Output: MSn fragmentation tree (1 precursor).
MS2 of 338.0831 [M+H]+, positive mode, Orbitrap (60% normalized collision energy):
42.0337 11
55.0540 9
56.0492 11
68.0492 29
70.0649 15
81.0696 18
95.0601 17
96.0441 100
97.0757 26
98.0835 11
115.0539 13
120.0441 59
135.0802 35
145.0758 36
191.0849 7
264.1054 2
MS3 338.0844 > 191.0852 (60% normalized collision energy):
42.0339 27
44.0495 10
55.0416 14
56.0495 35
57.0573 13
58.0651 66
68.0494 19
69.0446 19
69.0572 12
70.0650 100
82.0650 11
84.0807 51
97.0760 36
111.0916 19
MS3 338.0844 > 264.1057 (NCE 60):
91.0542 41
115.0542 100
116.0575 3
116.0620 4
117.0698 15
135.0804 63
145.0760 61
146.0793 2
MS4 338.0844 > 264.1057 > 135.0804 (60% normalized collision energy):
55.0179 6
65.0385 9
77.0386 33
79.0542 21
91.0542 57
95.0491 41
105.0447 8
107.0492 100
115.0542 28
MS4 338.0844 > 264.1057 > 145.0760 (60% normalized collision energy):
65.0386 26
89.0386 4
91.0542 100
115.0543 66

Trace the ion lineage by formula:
C11H20N3O5S2+ -(C4H5NO3S)-> C7H15N2O2S+
FORMULA: C11H19N3O5S2
SMILES: Cc1cc(CS(=O)(=O)N2CCN(S(C)(=O)=O)C(C)C2)on1
